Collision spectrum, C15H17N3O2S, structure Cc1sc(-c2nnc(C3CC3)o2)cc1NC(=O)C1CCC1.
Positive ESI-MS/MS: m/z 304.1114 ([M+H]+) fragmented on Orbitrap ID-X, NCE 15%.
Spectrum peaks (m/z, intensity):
strong (>30%): 69.0331 [C4H5O+] 222.0694 [C10H12N3OS+] 236.0851 [C11H14N3OS+]
medium (5-30%): 304.1115 [C15H18N3O2S+] 55.0539 [C4H7+]
weak (<5%): 83.0487 [C5H7O+] 218.0745 [C11H12N3S+] 154.0429 [C6H8N3S+]
